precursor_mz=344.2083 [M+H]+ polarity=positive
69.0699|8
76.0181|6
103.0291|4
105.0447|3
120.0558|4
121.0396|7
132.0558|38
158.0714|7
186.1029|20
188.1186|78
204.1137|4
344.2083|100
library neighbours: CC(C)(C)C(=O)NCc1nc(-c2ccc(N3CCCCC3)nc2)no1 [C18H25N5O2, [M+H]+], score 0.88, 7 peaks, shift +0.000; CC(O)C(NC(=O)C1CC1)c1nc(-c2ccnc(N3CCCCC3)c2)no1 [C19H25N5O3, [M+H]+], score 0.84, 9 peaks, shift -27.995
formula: C18H25N5O2
fragments: 132.0558 C7H6N3+, 120.0558 C6H6N3+, 103.0291 C6H3N2+, 76.0181 C5H2N+, 69.0699 C5H9+
smiles: CCCCN(C)C(=O)c1nc(-c2ccnc(N3CCCCC3)c2)no1
name: N-BUTYL-N-METHYL-3-[2-(PIPERIDIN-1-YL)PYRIDIN-4-YL]-1,2,4-OXADIAZOLE-5-CARBOXAMIDE
instrument: Orbitrap ID-X, MSn scans merged into one pseudo-MS2
collision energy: merged NCE 20/40/45/60
